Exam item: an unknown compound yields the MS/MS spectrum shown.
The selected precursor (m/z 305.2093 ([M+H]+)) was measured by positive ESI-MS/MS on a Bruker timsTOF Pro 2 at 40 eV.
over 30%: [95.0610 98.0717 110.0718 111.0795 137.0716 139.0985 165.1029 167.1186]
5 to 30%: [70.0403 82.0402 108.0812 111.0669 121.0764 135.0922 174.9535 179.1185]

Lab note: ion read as [M+H]+, so M = 305.2093 - 1.0073 = 304.2020 Da.
My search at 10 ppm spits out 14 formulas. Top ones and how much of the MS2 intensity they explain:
C12H25FN6O2 -0.9 ppm, 72%
C13H29N4O2P -2.6 ppm, 72%
C15H24N6O +2.8 ppm, 96%
Chosen: C15H24N6O. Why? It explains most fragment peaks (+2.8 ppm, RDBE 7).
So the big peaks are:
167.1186 C9H15N2O+, loss of C6H10N4
165.1029 C9H13N2O+, loss of C6H12N4
139.0985 C6H11N4+, loss of C9H14N2O
98.0717 C4H8N3+, loss of C11H17N3O
95.0610 C5H7N2+, loss of C10H18N4O
Substructures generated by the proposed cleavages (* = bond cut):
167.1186 *C1CCCOC1c1cnn(C)c1
165.1029 *C1CCCOC1c1cnn(C)c1
139.0985 *CNCc1cnnn1CC
98.0717 *c1cnnn1CC
Spectrum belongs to [(1-ethyl-1H-1,2,3-triazol-5-yl)methyl]({[(2R,3S)-2-(1-methyl-1H-pyrazol-4-yl)oxan-3-yl]methyl})amine (C15H24N6O); structure given as CCn1nncc1CNCC1CCCOC1c1cnn(C)c1.
